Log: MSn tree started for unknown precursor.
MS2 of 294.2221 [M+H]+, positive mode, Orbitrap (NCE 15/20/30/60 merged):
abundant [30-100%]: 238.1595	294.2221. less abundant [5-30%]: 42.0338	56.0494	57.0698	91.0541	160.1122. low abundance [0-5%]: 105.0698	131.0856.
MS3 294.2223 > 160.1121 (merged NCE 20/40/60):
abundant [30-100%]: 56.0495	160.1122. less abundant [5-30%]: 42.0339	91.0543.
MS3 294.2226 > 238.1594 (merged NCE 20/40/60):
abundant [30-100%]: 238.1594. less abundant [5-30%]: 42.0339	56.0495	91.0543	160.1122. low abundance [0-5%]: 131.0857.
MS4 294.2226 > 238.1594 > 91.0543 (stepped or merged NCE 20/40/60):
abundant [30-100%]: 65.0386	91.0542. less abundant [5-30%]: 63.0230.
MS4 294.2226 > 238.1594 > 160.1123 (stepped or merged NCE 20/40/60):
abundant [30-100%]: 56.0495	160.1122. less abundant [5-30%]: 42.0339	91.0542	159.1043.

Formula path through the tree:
C21H28N+ -(C10H14)-> C11H14N+
C21H28N+ -(C4H8)-> C17H20N+ -(C10H13N)-> C7H7+
C21H28N+ -(C4H8)-> C17H20N+ -(C6H6)-> C11H14N+
1. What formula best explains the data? C21H27N
2. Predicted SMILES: CC(C)(C)N1CCC(c2ccccc2)(c2ccccc2)CC1
3. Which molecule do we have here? Budipine
